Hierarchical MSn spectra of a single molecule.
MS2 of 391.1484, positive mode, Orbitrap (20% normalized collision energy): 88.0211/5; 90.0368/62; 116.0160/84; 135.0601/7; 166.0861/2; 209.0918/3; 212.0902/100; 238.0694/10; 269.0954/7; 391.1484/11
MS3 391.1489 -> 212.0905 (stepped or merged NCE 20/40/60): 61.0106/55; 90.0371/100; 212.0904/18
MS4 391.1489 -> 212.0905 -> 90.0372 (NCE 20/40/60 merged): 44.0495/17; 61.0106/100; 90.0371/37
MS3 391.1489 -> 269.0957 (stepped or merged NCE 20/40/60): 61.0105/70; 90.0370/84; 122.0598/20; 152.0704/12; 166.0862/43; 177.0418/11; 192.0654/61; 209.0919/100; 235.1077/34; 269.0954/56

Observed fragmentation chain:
C20H24FN2O3S+ -(C9H9NO3)-> C11H15FNS+ -(C8H7F)-> C3H8NS+
C20H24FN2O3S+ -(C8H7F)-> C12H17N2O3S+
adduct: [M+H]+
formula: C20H23FN2O3S
smiles: COc1ccc(NC(=O)N2CCSC(c3ccccc3F)CC2)cc1OC
name: N-(3,4-dimethoxyphenyl)-7-(2-fluorophenyl)-1,4-thiazepane-4-carboxamide
